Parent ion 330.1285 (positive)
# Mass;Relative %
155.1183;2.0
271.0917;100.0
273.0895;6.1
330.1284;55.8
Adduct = [M+H]+
Neutral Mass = 329.1209
Formula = C14H20FN3O3S
Smiles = NC(=O)CCN1CCC(NS(=O)(=O)c2ccc(F)cc2)CC1
Instrument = Bruker timsTOF Pro 2
Collision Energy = 20 eV
Ccs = 178.8
